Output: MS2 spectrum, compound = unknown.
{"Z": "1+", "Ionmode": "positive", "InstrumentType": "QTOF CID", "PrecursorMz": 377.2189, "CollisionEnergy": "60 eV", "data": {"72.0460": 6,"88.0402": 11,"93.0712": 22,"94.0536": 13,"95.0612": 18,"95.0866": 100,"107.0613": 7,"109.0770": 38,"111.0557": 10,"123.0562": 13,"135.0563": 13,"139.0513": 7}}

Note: [M+H]+ assumed; M = 377.2189 - 1.0073 = 376.2116 Da.
formula_candidates=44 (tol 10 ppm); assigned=C19H28N4O4; error=+1.5 ppm; rdbe=8
Working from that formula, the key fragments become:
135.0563 C7H7N2O+, loss of C12H22N2O3
123.0562 C6H7N2O+, loss of C13H22N2O3
109.0770 C6H9N2+, loss of C13H20N2O4
95.0866 C7H11+, loss of C12H18N4O4
95.0612 C5H7N2+, loss of C14H22N2O4
94.0536 C5H6N2+, loss of C14H23N2O4
93.0712 C7H9+, loss of C12H20N4O4
Fragment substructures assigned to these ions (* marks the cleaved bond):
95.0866 *CC1(C*)CCCC1
95.0612 *C(*)c1cnn(C)c1
94.0536 *C(*)c1cnn(C)c1
93.0712 *CC1(C*)CCCC1
It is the C19H28N4O4 compound drawn as CN1C(=O)COC(C(=O)N2CCOCC3(CCCC3)C2)C1c1cnn(C)c1.
